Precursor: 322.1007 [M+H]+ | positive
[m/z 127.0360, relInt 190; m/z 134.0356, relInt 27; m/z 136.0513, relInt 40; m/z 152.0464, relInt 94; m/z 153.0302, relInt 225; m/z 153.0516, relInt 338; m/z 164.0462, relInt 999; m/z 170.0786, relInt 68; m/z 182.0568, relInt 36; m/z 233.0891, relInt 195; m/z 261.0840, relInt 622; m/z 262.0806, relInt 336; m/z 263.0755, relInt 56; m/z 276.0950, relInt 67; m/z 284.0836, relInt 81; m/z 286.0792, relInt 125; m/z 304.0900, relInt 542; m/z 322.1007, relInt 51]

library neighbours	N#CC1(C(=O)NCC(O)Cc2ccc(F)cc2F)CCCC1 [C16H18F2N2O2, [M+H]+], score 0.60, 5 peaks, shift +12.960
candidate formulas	C8H13F2N9OS (+0.7 ppm), C13H18F2NO4P (-2.3 ppm), C15H13F2N3O3 (+2.9 ppm); 62 CHNOPSFCl formulas within 10 ppm
formula	C15H13F2N3O3
fragments	304.0900 C15H12F2N3O2+, 262.0806 C13H10F2N3O+, 261.0840 C14H11F2N2O+, 153.0516 C9H7F2+, 153.0302 C6H5N2O3+
smiles	Cn1ncc(C(=O)O)c1C(=O)NC1CC1c1cccc(F)c1F
name	rac-5-{[(1R,2S)-2-(2,3-difluorophenyl)cyclopropyl]carbamoyl}-1-methyl-1H-pyrazole-4-carboxylic acid
instrument	Bruker timsTOF Pro 2
collision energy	20 eV
ccs	168.1
